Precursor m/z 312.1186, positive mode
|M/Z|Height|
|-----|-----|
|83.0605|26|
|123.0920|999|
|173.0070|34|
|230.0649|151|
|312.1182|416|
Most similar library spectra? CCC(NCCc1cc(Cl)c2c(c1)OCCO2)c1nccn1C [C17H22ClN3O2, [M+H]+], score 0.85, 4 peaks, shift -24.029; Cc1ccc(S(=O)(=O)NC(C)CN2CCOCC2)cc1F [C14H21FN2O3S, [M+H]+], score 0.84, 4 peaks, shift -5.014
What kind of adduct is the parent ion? [M+H]+
Candidate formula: C14H18FN3O2S
Can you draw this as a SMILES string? Cc1cc(F)cc(S(=O)(=O)NC(C)(C)c2cnn(C)c2)c1
Which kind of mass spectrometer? Bruker timsTOF Pro 2
Which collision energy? 20 eV
CCS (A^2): 175.4
